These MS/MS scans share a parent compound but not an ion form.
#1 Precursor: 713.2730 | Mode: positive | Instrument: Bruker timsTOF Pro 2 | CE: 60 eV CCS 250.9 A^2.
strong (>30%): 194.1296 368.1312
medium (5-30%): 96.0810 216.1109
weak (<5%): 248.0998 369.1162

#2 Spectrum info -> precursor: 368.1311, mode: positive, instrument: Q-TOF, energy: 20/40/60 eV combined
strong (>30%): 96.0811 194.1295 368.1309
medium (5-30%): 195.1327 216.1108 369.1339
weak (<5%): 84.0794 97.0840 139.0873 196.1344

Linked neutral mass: 345.1419 from 713.2730 as [2M+Na]+; 345.1419 from 368.1311 as [M+Na]+
Formula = C14H18F3N5O2
Fragments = from the [M+Na]+ precursor, 216.1108 C10H15N3NaO+, 96.0811 C6H10N+
Smiles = n1nc(CC)oc1CN1CCCCC1c1nnc(CC(F)(F)F)o1
Name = 1-[(5-ethyl-1,3,4-oxadiazol-2-yl)methyl]-2-[5-(2,2,2-trifluoroethyl)-1,3,4-oxadiazol-2-yl]piperidine
